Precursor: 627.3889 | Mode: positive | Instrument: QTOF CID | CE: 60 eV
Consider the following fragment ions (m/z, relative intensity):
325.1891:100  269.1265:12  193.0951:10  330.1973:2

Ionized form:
[2M+Na]+
Assigned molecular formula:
C18H26N2O2
Functional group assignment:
amide, benzene ring
Propose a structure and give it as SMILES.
CNC(=O)CCCCC(=O)N1CC(C)(C)C1c1ccccc1
